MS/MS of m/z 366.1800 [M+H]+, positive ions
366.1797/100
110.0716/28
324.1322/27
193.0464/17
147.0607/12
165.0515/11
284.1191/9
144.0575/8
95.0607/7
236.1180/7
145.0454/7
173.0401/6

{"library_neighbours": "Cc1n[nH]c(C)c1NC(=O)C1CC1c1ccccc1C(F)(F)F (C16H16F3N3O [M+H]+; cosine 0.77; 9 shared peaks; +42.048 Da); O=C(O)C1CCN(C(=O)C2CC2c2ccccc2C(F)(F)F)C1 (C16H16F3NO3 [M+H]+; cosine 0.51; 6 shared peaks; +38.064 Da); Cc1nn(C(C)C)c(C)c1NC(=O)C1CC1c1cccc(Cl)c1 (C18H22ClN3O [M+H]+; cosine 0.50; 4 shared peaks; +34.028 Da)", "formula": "C19H22F3N3O", "precursor_ion": "C19H23F3N3O+", "name": "N-[3,5-dimethyl-1-(propan-2-yl)-1H-pyrazol-4-yl]-2-[2-(trifluoromethyl)phenyl]cyclopropane-1-carboxamide", "smiles": "Cc1nn(C(C)C)c(C)c1NC(=O)C1CC1c1ccccc1C(F)(F)F", "instrument": "Bruker timsTOF Pro 2", "collision_energy": "stepped 20/40/60 eV", "ccs": "186.4"}
